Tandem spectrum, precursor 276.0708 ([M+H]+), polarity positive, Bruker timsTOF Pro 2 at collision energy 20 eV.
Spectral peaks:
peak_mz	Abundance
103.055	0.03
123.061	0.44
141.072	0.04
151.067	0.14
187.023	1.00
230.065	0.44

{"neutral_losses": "CH2O2 (formic acid (or H2O + CO)) to 230.065", "formula": "C11H14FNO4S", "rdbe": "5", "smiles": "Cc1cc(S(=O)(=O)N(C)CC(=O)O)cc(C)c1F"}
